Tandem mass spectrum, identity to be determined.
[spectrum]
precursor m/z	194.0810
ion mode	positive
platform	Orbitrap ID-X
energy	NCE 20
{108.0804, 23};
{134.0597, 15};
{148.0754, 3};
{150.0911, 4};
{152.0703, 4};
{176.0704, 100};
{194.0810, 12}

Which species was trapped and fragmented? [M+H]+
Fragment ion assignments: 176.0704 C10H10NO2+, 134.0597 C8H8NO+, 108.0804 C7H10N+
Identify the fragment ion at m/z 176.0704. C10H10NO2+
Characteristic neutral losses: H2O (water) to 176.0704
Top-ranked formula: C10H11NO3
What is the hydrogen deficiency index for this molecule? 6
Annotated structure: CC(=O)Nc1cccc(C(=O)O)c1C
Name: 3-ACETAMIDO-2-METHYLBENZOIC ACID
